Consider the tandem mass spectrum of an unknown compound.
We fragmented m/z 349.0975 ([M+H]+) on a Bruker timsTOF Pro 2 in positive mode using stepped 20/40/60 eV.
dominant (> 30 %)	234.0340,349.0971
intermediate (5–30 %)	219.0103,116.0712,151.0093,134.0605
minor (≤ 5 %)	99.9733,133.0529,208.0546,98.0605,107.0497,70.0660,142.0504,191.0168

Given [M+H]+, one obtains M = 349.0975 - 1.0073 = 348.0902 Da.
Elemental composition C15H16N4O4S (+2.9 ppm, RDBE 10), picked from 109 formulas within 10 ppm.
Sub-formulas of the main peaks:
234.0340 C10H8N3O2S+, loss of C5H9NO2
208.0546 C9H10N3OS+, loss of C6H7NO3
116.0712 C5H10NO2+, loss of C10H7N3O2S
98.0605 C5H8NO+, loss of C10H9N3O3S
Interpreted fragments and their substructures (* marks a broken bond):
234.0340 *C(=O)Nc1nnc(-c2ccccc2OC)s1
208.0546 *Nc1nnc(-c2ccccc2OC)s1
116.0712 *N1CCC(C(=O)O)C1
Candidate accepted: COc1ccccc1-c1nnc(NC(=O)N2CCC(C(=O)O)C2)s1, C15H16N4O4S.
